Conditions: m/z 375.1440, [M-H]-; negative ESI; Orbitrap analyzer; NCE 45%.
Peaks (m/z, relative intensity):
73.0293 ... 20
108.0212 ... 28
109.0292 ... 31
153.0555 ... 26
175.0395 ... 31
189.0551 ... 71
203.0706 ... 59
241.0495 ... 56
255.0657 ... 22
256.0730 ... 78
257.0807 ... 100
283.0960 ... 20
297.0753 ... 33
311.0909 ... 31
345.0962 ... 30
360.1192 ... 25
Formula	C20H24O7
Smiles	COc1cc(C2c3cc(O)c(OC)cc3CC(O)(CO)C2CO)ccc1O
Name	Cycloolivil
